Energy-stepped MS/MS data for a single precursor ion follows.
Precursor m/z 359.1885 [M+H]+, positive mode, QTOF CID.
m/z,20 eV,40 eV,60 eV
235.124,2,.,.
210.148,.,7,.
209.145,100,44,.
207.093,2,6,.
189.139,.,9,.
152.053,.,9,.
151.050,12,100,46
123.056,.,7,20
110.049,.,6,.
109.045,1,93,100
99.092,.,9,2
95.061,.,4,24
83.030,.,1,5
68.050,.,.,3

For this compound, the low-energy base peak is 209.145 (C12H18FN2+) and the high-energy base peak is 109.045 (C7H6F+).
{"fragments": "209.145 C12H18FN2+, 151.050 C7H7N2O2+, 123.056 C6H7N2O+, 109.045 C7H6F+, 95.061 C5H7N2+", "formula": "C19H23FN4O2", "smiles": "Cn1cccc(NC(=O)N2CCCN(Cc3ccc(F)cc3)CC2)c1=O"}
